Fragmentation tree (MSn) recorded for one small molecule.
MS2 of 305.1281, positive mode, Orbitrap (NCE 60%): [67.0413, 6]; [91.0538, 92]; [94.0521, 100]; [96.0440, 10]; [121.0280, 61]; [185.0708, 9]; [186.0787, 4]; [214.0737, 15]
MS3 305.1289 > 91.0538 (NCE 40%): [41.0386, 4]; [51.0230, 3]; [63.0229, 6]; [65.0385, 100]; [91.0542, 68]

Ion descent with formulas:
C19H17N2O2+ -(C12H10N2O2)-> C7H7+
1. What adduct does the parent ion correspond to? [M+H]+
2. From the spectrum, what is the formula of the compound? C19H16N2O2
3. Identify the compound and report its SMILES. O=C(Nc1cccnc1)c1ccc(OCc2ccccc2)cc1
